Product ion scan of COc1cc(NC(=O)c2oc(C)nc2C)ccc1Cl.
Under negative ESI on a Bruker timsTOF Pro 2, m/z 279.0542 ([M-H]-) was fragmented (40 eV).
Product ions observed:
96.0461 (100) C5H6NO-, 158.0474 (4), 166.9776 (6) C7H2ClNO2-, 167.9853 (21) C7H3ClNO2-, 180.9941 (2)
194.0003 (3), 200.0595 (5) C11H8N2O2-, 221.0129 (3) C10H6ClN2O2-, 222.0205 (3), 263.0234 (16) C12H8ClN2O3-
CCS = 167.3
